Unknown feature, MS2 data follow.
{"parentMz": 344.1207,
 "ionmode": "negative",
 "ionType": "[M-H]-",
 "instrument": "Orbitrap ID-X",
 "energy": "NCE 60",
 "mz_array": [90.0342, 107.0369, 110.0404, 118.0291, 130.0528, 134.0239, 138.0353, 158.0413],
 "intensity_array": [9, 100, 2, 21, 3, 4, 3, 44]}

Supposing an [M-H]- ion, M works out to 344.1207 + 1.0073 = 345.1280 Da.
Of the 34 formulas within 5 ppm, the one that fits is C18H17F2N3O2 (-2.6 ppm, RDBE 11).
Main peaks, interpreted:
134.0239 C7H4NO2-, loss of C11H12F2N2
118.0291 C7H4NO-, loss of C11H12F2N2O
107.0369 C6H5NO-, loss of C12H11F2N2O
90.0342 C6H4N-, loss of C12H12F2N2O2
Bond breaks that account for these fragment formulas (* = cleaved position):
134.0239 *Oc1ccc(NC(*)=O)cc1
118.0291 *C(=O)Nc1ccc(*)cc1
107.0369 *Nc1ccc(O*)cc1
90.0342 *Nc1ccc(*)cc1
Verdict: FC(F)Oc1ccc(NC(=O)Nc2cn(CC)c3ccccc23)cc1 (formula C18H17F2N3O2).
Caveat: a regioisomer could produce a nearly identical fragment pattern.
